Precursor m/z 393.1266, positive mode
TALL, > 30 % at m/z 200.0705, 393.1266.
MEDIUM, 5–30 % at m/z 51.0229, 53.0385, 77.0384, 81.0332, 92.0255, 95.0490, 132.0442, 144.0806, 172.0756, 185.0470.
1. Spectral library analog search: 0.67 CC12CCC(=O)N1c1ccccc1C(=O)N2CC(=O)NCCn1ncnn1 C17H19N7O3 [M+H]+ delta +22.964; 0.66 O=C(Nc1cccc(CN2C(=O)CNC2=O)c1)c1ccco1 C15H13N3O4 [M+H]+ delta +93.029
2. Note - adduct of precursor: [M+H-H2O]+
3. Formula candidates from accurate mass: C22H22N2O4S (-0.3 ppm), C12H27ClN2O11 (-1.1 ppm), C16H23N6O3PS (+2.2 ppm), C15H16F6N6O (+2.2 ppm), C27H19FO3 (-4.7 ppm); 101 CHNOPSFCl formulas within 5 ppm
4. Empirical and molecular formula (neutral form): C22H22N2O4S
5. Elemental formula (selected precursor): C22H21N2O3S+
6. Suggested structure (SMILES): COc1ccccc1NC(=O)c1c(NC(=O)c2ccco2)sc2c1CCC(C)C2
7. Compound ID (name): N-{3-[(2-methoxyphenyl)carbamoyl]-6-methyl-4,5,6,7-tetrahydro-1-benzothiophen-2-yl}furan-2-carboxamide
8. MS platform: Orbitrap ID-X, MSn scans merged into one pseudo-MS2
9. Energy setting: NCE 20/40/60 merged
